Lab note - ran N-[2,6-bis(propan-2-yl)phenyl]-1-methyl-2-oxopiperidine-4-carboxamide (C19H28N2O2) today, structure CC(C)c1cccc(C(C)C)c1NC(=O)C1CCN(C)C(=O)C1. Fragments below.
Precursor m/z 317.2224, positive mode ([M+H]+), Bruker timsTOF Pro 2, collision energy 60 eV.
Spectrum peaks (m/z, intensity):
- big peaks [> 30 %]: 94.066 [C6H8N+], 84.081 [C5H10N+], 112.076 [C6H10NO+], 96.045 [C5H6NO+], 144.081 [C10H10N+]
- mid-size peaks [5–30 %]: 140.071 [C7H10NO2+], 182.096 [C13H12N+], 168.081 [C12H10N+], 120.081, 122.060 [C7H8NO+], 170.097 [C12H12N+], 91.055 [C7H7+], 162.128 [C11H16N+], 156.081 [C11H10N+], 184.112 [C13H14N+], 82.065 [C5H8N+], 130.066 [C9H8N+], 143.073 [C10H9N+], 196.112 [C14H14N+], 183.104 [C13H13N+]
CCS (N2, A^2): 181.5
